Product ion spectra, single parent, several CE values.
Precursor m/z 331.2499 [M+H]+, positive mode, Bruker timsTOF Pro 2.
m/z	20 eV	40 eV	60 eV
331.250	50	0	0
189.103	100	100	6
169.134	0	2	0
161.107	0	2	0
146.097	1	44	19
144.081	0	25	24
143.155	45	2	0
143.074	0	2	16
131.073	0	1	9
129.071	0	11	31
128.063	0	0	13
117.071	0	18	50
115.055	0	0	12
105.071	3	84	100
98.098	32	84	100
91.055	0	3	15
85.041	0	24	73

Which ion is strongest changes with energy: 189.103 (C11H13N2O+) at the low end, 98.098 (C6H12N+) at the high end.
- Major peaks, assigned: 189.103 C11H13N2O+; 146.097 C10H12N+; 144.081 C10H10N+; 143.155 C8H19N2+; 143.074 C10H9N+; 129.071 C10H9+; 128.063 C10H8+; 117.071 C9H9+
- Which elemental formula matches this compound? C19H30N4O
- Write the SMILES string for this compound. CN(C)CC1CCN(C(=O)NCC2Cc3ccccc3CN2)CC1
